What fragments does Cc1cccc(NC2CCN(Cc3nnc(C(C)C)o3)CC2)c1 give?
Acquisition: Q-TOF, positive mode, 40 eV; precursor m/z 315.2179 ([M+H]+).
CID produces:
mass:160.113, RelativeIntensity:1.00 / mass:145.090, RelativeIntensity:0.09 / mass:96.082, RelativeIntensity:0.08 / mass:203.155, RelativeIntensity:0.05 / mass:132.082, RelativeIntensity:0.04 / mass:144.082, RelativeIntensity:0.02
Collision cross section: 180.5
